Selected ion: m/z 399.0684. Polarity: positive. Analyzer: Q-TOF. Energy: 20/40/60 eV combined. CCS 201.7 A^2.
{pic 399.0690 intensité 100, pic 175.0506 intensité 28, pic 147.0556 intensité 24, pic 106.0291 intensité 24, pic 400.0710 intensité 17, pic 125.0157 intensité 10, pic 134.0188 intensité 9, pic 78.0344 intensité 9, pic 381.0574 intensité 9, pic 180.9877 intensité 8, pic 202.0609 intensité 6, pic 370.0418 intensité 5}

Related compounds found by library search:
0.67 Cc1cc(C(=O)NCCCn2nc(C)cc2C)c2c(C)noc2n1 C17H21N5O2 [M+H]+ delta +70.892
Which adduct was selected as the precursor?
[M+H]+
Possible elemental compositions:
C19H15ClN4O2S (+1.8 ppm), C14H20FO8PS (+2.7 ppm), C11H22ClF2N2O5PS (-8.1 ppm), C13H14N6O7S (-8.4 ppm); 242 CHNOPSFCl formulas within 10 ppm
Q: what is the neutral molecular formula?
C19H15ClN4O2S
Which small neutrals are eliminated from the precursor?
H2O (water) to 381.0574
Which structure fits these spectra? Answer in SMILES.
Cc1cc(C(=O)Nc2ncc(Cc3cccc(Cl)c3)s2)c2c(C)noc2n1
